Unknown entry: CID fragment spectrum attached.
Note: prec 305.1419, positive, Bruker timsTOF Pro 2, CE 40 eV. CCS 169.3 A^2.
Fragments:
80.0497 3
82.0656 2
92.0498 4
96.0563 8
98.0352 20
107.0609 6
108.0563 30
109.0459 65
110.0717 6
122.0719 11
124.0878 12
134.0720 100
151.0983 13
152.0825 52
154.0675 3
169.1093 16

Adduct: [M+H]+
Formula: C15H17FN4O2
Smiles: O=C(Cc1ccccc1F)NCC1CCC(c2ncn[nH]2)O1
